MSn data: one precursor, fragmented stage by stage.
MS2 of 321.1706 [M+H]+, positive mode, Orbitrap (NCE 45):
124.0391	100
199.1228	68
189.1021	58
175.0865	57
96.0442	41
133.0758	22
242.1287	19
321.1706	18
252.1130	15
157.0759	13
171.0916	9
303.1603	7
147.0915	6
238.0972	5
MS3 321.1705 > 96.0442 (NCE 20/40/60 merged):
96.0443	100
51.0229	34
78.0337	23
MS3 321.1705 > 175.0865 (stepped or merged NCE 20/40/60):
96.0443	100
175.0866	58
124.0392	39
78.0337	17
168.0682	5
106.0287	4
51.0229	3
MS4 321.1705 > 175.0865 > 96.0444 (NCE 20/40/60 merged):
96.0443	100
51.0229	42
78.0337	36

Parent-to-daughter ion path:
C19H21N4O+ -(C14H15N3)-> C5H6NO+
C19H21N4O+ -(C9H10N2)-> C10H11N2O+ -(C5H5N)-> C5H6NO+
1. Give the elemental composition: C19H20N4O
2. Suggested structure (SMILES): Cn1c(C2CCCCN2C(=O)c2ccccn2)nc2ccccc21
3. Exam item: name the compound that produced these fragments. [2-(1-methyl-1H-benzimidazol-2-yl)piperidin-1-yl](pyridin-2-yl)methanone
